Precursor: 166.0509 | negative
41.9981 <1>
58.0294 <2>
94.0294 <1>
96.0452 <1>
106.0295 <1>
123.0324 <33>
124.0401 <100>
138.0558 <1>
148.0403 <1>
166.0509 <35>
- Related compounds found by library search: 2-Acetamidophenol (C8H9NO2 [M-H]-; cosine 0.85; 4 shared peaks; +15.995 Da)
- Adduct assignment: [M-H]-
- Calculate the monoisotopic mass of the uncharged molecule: 167.0582
- Molecular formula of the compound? C8H9NO3
- In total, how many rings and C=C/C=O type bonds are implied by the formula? 5
- Top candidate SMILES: CC(=O)Nc1ccc(O)c(O)c1
- Identify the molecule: 3-Hydroxyacetaminophen
- Instrument: Orbitrap ID-X
- Which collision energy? 30% (normalized)
